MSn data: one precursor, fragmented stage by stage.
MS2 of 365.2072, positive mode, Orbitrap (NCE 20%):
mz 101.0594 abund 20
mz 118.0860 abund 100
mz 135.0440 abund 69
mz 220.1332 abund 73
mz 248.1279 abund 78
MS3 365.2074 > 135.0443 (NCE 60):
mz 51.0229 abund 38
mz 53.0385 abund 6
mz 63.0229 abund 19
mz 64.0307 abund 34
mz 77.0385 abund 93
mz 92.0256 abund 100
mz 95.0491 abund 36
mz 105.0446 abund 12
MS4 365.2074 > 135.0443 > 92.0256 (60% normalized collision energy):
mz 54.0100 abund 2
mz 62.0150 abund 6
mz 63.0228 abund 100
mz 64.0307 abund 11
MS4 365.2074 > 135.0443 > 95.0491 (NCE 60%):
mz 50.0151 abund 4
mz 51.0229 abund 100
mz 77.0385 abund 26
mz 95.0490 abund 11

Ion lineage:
C19H29N2O5+ -(C11H22N2O3)-> C8H7O2+ -(C2H3O)-> C6H4O+
C19H29N2O5+ -(C11H22N2O3)-> C8H7O2+ -(C2O)-> C6H7O+
adduct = [M+H]+
formula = C19H28N2O5
smiles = COC(=O)CCCNC(=O)C(CC(C)C)NC(=O)c1ccc(OC)cc1
